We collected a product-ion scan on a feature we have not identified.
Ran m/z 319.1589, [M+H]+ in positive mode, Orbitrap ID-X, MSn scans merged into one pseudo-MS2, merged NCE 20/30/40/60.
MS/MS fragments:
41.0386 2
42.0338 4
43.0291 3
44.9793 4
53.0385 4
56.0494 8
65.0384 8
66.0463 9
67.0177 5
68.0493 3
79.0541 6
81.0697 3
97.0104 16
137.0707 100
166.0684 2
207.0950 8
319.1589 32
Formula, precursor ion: C16H23N4OS+
Give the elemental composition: C16H22N4OS
What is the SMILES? N1(Cc2ccsc2)CCC(NC(=O)c2c(C)nn(C)c2C)C1
